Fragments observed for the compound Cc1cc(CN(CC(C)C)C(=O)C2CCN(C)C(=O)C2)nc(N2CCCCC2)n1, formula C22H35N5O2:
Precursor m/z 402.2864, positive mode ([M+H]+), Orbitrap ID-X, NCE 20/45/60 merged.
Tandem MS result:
- +++ above 30% of base peak: 140.070 [C7H10NO2+] 402.286 [C22H36N5O2+]
- ++ 5-30%: 44.049 [C2H6N+] 84.080 [C5H10N+] 112.075 [C6H10NO+] 122.060 [C7H8NO+] 178.134 [C10H16N3+] 205.145 [C11H17N4+] 219.160 [C12H19N4+] 262.215 263.223 [C15H27N4+]
- + below 5%: 55.054 [C4H7+]
